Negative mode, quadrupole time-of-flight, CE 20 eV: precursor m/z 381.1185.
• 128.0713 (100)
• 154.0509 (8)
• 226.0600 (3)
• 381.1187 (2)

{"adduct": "[M-H]-", "formula": "C17H17F3N4O3", "fragments": "154.0509 C7H8NO3-, 128.0713 C6H10NO2-", "smiles": "O=C(Nc1cnn(-c2ccccc2)c1C(F)(F)F)NC1CCC(C(=O)O)C1", "name": "rac-(1R,3S)-3-({[1-phenyl-5-(trifluoromethyl)-1H-pyrazol-4-yl]carbamoyl}amino)cyclopentane-1-carboxylic acid"}
